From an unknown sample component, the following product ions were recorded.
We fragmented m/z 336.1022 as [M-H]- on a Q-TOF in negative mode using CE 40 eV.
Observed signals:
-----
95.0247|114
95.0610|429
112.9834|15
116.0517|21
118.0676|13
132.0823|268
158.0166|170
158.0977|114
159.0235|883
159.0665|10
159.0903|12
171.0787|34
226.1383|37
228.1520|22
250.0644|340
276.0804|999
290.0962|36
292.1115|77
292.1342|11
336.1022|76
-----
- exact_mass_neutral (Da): 337.1096
- What's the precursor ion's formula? C15H18N3O4S-
- Identify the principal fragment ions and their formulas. 276.0804 C13H14N3O2S-, 250.0644 C11H12N3O2S-, 159.0235 C5H7N2O2S-, 132.0823 C9H10N-, 95.0610 C5H7N2-
- Identify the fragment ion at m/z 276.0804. C13H14N3O2S-
- Observed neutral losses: C2H4O2 (acetic acid) to 276.0804
- Formula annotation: C15H19N3O4S
- Rings/DBs: 8
- Which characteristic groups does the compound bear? carboxylic acid; aniline nitrogen; sulfonamide; benzene ring; imidazole
- Assigned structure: Cc1nc(S(=O)(=O)Nc2ccc(C(C)CC(=O)O)cc2)cn1C
